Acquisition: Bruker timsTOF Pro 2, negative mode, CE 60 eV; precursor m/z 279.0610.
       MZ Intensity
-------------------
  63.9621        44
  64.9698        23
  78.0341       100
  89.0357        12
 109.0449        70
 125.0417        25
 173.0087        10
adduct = [M-H]-
formula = C13H13FN2O2S
smiles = S(=O)(=O)(NCc1cccnc1)c1ccc(F)c(C)c1
